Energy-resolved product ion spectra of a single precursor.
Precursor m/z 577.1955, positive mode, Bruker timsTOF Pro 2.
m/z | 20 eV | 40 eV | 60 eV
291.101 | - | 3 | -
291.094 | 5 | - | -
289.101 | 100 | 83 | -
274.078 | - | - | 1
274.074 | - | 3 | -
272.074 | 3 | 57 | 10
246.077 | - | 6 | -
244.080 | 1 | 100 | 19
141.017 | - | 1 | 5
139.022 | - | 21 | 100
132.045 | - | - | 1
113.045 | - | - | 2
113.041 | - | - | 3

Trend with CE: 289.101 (C15H17N2O2S+) dominant early, 139.022 (C7H7OS+) dominant late.
adduct: [2M+H]+
fragments: 289.101 C15H17N2O2S+, 272.074 C15H14NO2S+, 244.080 C14H14NOS+, 139.022 C7H7OS+
formula: C15H16N2O2S
smiles: Cc1cc(C(=O)Nc2ccc(CC(N)=O)cc2)sc1C
name: N-[4-(carbamoylmethyl)phenyl]-4,5-dimethylthiophene-2-carboxamide
